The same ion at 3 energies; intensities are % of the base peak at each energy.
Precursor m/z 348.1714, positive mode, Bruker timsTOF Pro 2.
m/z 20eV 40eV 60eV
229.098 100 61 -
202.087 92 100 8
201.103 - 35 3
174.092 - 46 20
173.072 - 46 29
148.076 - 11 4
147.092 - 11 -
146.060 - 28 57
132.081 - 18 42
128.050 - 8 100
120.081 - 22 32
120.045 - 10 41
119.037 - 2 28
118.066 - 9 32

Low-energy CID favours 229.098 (C13H13N2O2+), whereas high-energy CID favours 128.050 (C9H6N+).
adduct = [M+H]+
fragments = 229.098 C13H13N2O2+; 202.087 C12H12NO2+; 201.103 C12H13N2O+; 174.092 C11H12NO+; 173.072 C10H9N2O+; 148.076 C9H10NO+; 147.092 C9H11N2+; 146.060 C9H8NO+
formula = C21H21N3O2
smiles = N#CCCN(C(=O)CCC(=O)N1CCc2ccccc21)c1ccccc1
